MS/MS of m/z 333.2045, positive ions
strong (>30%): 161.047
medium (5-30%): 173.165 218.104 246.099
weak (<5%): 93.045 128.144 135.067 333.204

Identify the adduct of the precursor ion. [M+H]+. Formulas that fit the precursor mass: C16H24N6O2 (+3.5 ppm), C16H32N2OS2 (+4.9 ppm), C11H25ClN10 (+6.0 ppm), C13H28N6O2S (-6.7 ppm); 25 CHNOPSFCl formulas within 10 ppm. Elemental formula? C16H24N6O2. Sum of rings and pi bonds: 8. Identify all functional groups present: amide, urea, pyridine. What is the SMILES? CC(C)(C)CNC(=O)C(C)(C)NC(=O)Nc1nc2ccccn2n1. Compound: N-(2,2-dimethylpropyl)-2-methyl-2-[({[1,2,4]triazolo[1,5-a]pyridin-2-yl}carbamoyl)amino]propanamide. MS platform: Bruker timsTOF Pro 2. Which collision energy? 20/40/60 eV combined.
